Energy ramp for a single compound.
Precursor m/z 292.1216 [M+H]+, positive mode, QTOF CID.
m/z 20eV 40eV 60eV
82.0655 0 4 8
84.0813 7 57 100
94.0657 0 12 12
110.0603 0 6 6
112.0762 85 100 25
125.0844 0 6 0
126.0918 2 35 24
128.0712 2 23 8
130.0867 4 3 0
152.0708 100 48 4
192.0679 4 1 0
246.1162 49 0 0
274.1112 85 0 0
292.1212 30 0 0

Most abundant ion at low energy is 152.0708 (C8H10NO2+); at high energy it is 84.0813 (C5H10N+).
{"fragments": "274.1112 C12H20NO4S+; 246.1162 C11H20NO3S+; 152.0708 C8H10NO2+; 128.0712 C6H10NO2+; 126.0918 C7H12NO+; 112.0762 C6H10NO+; 94.0657 C6H8N+; 84.0813 C5H10N+", "formula": "C12H21NO5S", "smiles": "C1CCN(C(=O)CS(=O)(=O)CC(C)C)CC1C(=O)O"}
